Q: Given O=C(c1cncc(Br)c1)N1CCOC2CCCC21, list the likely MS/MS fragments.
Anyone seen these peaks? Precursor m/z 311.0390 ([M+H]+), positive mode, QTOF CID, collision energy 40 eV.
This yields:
mz,rel_int,Annotation
185.955,1.00,C6H5BrNO+
126.092,0.32,C7H12NO+
157.960,0.17,C5H5BrN+
311.039,0.05,C13H16BrN2O2+
108.081,0.03,C7H10N+
155.945,0.03,C5H3BrN+
96.081,0.03,C6H10N+
130.950,0.02,
